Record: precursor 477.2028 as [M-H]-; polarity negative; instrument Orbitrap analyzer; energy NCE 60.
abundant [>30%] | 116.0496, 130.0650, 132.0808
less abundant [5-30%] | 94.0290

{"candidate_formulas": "C27H30N2O6 (-0.6 ppm), C20H33ClF2N6OS (+1.6 ppm), C18H38O12S (+3.5 ppm); 121 CHNOPSFCl formulas within 5 ppm", "formula": "C27H30N2O6", "precursor_ion": "C27H29N2O6-", "smiles": "c1(CN2c3ccccc3CC2C)cc(=O)c(OCC(=O)NCCc2ccc(OC)c(OC)c2)co1"}
